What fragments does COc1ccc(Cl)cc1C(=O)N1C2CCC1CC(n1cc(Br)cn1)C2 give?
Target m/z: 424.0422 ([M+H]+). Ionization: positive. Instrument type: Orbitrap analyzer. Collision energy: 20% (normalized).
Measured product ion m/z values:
# strong
169.005 [C8H6ClO2+] / 424.042 [C18H20BrClN3O2+]
# medium
278.095 [C15H17ClNO2+] / 198.103 / 199.087
# weak
156.044
